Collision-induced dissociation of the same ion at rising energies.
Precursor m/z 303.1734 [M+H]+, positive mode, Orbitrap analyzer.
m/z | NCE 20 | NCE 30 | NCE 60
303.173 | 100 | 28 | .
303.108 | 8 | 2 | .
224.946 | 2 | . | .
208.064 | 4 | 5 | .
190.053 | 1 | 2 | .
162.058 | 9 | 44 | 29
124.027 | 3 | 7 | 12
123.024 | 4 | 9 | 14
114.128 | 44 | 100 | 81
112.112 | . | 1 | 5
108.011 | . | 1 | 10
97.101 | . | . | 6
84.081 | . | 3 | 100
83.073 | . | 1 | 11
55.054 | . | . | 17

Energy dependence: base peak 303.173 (C14H27N2O3S+) at low CE -> 84.081 (C5H10N+) at high CE.
1. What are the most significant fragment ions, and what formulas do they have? 162.058 C6H12NO2S+, 114.128 C7H16N+, 108.011 C2H6NO2S+, 84.081 C5H10N+, 83.073 C5H9N+, 55.054 C4H7+
2. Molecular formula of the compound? C14H26N2O3S
3. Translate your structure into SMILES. CC1CC(C)CN(C(=O)C2CCCN(S(C)(=O)=O)C2)C1
